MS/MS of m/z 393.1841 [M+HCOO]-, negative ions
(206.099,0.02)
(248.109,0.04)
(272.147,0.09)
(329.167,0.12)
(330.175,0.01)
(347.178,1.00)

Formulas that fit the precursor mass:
C18H30ClFO3 (-2.5 ppm), C19H25FN2O3 (+2.8 ppm), C12H22F2N8O2 (+7.2 ppm), C16H26F6O (-8.3 ppm); 41 CHNOPSFCl formulas within 10 ppm
Candidate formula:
C19H25FN2O3
Propose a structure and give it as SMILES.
CNC(=O)CC1CN(C(=O)c2ccc(F)c(CC=C(C)C)c2)CC1O
Instrument:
Bruker timsTOF Pro 2
Which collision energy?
20 eV
Collision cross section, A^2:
196.7
